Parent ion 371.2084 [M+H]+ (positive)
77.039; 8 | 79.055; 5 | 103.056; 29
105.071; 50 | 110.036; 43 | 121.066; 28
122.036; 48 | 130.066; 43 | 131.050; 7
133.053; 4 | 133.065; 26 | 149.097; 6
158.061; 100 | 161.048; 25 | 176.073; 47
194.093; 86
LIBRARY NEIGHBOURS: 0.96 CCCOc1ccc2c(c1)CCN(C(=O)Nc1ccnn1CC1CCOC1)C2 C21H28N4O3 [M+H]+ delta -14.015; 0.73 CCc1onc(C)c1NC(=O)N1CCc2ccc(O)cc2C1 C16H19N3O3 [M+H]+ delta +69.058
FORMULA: C20H26N4O3
FRAGMENTS: 194.093 C9H12N3O2+, 158.061 C10H8NO+, 105.071 C8H9+
DIAGNOSTIC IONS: 77.039 = phenyl
GROUPS: urea; benzene ring; pyrazole
SMILES: CCOc1ccc2c(c1)CN(C(=O)Nc1ccnn1CC1CCOC1)CC2
NAME: 7-ethoxy-N-{1-[(oxolan-3-yl)methyl]-1H-pyrazol-5-yl}-1,2,3,4-tetrahydroisoquinoline-2-carboxamide
INSTRUMENT: Bruker timsTOF Pro 2
COLLISION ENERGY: 60 eV
CCS: 197.0
